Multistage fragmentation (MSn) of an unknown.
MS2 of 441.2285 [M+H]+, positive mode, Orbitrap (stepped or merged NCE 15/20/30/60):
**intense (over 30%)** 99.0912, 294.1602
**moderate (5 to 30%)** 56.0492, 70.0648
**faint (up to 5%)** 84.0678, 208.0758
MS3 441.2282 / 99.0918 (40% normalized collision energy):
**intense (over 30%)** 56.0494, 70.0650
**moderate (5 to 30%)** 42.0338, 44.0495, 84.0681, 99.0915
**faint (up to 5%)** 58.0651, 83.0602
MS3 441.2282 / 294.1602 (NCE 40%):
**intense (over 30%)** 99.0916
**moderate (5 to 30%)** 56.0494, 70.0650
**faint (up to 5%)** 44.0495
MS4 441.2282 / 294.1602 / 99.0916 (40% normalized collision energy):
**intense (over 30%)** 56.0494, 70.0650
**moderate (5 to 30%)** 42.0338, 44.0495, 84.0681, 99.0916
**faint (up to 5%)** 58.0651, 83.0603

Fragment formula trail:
C27H29N4O2+, minus C22H18N2O2 gives C5H11N2+
C27H29N4O2+, minus C9H9NO gives C18H20N3O+, minus C13H9NO gives C5H11N2+
Neutral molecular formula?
C27H28N4O2
Best-matching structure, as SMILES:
O=C(NCCc1ccccc1)N1CCN(Cc2nc3cc(-c4ccccc4)ccc3o2)CC1
